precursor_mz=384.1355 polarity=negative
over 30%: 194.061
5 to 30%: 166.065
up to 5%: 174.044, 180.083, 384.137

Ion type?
[M-H]-
Which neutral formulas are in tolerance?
C23H19N3O3 (+0.4 ppm), C9H21F5N7O2P (+3.4 ppm), C16H30ClFNO2PS (+5.3 ppm), C13H22F3N5O3S (+8.4 ppm); 105 CHNOPSFCl formulas within 10 ppm
Molecular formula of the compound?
C23H19N3O3
SMILES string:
CN(C)C(=O)c1ccccc1NC(=O)c1cc(-c2ccco2)nc2ccccc12
Instrument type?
Bruker timsTOF Pro 2
Which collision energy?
40 eV
Collision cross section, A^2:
194.9
